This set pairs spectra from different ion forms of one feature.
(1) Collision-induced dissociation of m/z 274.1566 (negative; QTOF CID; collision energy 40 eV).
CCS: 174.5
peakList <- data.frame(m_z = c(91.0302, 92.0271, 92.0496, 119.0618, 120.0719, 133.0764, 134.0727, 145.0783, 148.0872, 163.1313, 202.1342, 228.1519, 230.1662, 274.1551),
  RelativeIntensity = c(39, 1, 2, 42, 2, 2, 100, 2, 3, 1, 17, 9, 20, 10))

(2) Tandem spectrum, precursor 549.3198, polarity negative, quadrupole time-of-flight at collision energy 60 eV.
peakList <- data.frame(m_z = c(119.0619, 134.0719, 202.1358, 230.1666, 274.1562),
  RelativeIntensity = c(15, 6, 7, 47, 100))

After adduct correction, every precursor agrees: 275.1639 from 274.1566 as [M-H]-; 275.1635 from 549.3198 as [2M-H]-.
FORMULA: C15H21N3O2
FRAGMENTS: from the [2M-H]- precursor, 274.1562 C15H20N3O2-; 230.1666 C14H20N3-; 202.1358 C12H16N3-; 134.0719 C7H8N3-; 119.0619 C7H7N2-
SMILES: O=C(O)CCC1CCCN(c2ccnc(C3CC3)n2)C1
